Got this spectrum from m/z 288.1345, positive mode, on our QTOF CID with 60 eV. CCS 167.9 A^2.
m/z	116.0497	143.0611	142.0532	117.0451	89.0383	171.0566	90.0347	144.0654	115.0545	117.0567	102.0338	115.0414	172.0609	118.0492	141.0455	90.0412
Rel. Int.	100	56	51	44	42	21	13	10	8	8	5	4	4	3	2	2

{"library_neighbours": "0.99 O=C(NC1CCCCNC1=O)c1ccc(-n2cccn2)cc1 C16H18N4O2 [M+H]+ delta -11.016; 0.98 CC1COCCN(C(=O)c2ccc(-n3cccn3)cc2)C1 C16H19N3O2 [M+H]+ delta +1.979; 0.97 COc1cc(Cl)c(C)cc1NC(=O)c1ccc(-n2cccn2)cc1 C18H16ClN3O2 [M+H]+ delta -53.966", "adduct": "[M+H]+", "neutral_mass": "287.1270", "formula": "C15H17N3O3", "smiles": "CC(NC(=O)c1ccc(-n2cccn2)cc1)C(C)C(=O)O"}
